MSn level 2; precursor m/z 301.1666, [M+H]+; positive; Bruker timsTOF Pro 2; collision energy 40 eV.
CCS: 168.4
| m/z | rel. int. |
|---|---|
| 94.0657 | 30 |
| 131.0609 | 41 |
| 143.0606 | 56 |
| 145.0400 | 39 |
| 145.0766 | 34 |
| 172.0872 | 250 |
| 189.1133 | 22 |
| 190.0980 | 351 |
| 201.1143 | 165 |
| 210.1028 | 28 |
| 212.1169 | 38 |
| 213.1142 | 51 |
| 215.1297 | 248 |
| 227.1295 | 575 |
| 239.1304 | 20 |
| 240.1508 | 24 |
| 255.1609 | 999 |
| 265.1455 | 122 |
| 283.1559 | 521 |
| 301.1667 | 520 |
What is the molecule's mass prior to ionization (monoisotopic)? 300.1586
Which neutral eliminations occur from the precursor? H2O (water) to 283.1559, H4O2 (two waters) to 265.1455, CH2O2 (formic acid (or H2O + CO)) to 255.1609
Formula: C16H20N4O2
Substructure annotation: carboxylic acid, benzene ring, piperidine, pyrimidine
Deduced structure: CN(C)c1nc(N2CCCC(C(=O)O)C2)nc2ccccc12
